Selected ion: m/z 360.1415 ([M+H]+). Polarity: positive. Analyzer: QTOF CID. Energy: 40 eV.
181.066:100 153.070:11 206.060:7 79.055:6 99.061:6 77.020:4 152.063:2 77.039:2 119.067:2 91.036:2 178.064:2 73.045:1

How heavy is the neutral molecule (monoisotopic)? 359.1333
Which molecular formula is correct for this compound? C20H19F2NO3
Any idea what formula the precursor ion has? C20H20F2NO3+
SMILES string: CC1(C)C(CNC(=O)c2ccccc2-c2ccccc2C(=O)O)C1(F)F
